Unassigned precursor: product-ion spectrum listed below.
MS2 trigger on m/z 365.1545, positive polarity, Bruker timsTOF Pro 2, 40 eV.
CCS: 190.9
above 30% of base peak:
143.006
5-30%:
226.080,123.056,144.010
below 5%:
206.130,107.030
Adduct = [M+H]+
Formula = C18H22ClFN4O
Groups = amide, tertiary amine, benzene ring, piperidine, pyrazole, aryl fluoride, aryl chloride
Smiles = Cc1cc(C(=O)NC2CCCN(Cc3ccc(F)cc3Cl)C2)n(C)n1
Name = N-{1-[(2-chloro-4-fluorophenyl)methyl]piperidin-3-yl}-1,3-dimethyl-1H-pyrazole-5-carboxamide
